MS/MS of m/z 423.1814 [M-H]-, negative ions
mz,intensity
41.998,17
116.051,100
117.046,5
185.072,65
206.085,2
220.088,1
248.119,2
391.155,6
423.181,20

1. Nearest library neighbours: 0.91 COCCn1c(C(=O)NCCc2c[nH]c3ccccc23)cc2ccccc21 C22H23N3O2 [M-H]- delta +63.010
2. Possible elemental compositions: C11H22F6N10O (+1.1 ppm), C18H34ClN2O5P (-1.7 ppm), C10H30ClFN10O3S (-2.1 ppm), C19H34Cl2N2O4 (-2.1 ppm), C26H24N4O2 (-2.9 ppm); 71 CHNOPSFCl formulas within 5 ppm
3. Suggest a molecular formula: C26H24N4O2
4. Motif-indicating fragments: 41.998 = cyanate
5. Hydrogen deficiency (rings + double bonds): 17
6. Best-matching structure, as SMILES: COCCn1c(C(=O)NC(c2ccccc2)c2nc3ccccc3[nH]2)cc2ccccc21
7. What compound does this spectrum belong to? N-[1H-benzimidazol-2-yl(phenyl)methyl]-1-(2-methoxyethyl)-1H-indole-2-carboxamide
8. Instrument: Orbitrap ID-X, MSn scans merged into one pseudo-MS2
9. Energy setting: NCE 20/40/45/60 merged
